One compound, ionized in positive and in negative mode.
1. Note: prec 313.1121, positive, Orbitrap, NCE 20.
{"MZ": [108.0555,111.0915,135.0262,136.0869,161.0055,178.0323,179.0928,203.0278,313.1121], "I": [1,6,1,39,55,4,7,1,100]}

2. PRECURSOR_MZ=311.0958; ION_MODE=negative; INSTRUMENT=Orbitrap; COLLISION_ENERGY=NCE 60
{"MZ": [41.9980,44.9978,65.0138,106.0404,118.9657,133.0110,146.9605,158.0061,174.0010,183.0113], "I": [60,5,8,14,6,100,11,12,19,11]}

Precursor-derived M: 312.1048 from 313.1121 as [M+H]+, 312.1031 from 311.0958 as [M-H]-.
Question: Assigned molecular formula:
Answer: C16H16N4OS
Question: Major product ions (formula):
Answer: from the [M-H]- precursor, 174.0010 C9H4NOS-; 158.0061 C9H4NS-; 133.0110 C8H5S-; 106.0404 C5H4N3-; 41.9980 CNO-
Question: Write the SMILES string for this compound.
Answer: O=C(NN=Cc1cnn(CC)c1C)c1csc2ccccc12
